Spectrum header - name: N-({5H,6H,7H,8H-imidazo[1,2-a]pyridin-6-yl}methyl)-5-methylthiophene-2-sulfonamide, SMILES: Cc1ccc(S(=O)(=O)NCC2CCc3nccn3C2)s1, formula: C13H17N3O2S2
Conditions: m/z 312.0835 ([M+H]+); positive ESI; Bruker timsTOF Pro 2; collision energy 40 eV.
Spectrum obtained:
81.0448=0.09 82.0526=0.34 95.0606=0.31 96.0683=0.45 107.0606=0.08 113.0055=0.12 121.0765=1.00 122.0841=0.67 133.0759=0.08 135.0924=0.15 150.1031=0.09 151.1106=0.13 160.9731=0.32 312.0837=0.58
CCS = 167.8
